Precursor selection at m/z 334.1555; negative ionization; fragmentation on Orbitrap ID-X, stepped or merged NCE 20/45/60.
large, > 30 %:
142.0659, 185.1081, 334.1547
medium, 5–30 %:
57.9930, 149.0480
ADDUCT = [M-H]-
CANDIDATE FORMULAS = C20H21N3O2 (-1.8 ppm), C12H23ClFN7O (-2.6 ppm), C13H18FN9O (+2.8 ppm), C13H26F4NO2P (-2.8 ppm), C9H23F2N5O6 (+3.4 ppm); 18 CHNOPSFCl formulas within 5 ppm
FORMULA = C20H21N3O2
CLASS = Indoles and derivatives / N-alkylindoles
GROUPS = amide; tertiary amine; benzene ring; indole
SMILES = CN1CCc2c(c3ccccc3n2Cc2ccc(C(=O)NO)cc2)C1
NAME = Tubastatin A
